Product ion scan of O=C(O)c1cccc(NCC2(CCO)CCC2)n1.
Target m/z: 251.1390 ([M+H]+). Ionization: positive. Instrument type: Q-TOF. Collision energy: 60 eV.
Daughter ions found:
+++, >30%: 93.0451 | ++, 5-30%: 66.0344; 67.0549; 77.0390; 78.0343; 79.0551; 80.0620; 91.0548; 95.0859; 105.0454; 117.0577 | +, <5%: 65.0391; 115.0541; 118.0651
CCS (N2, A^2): 156.2
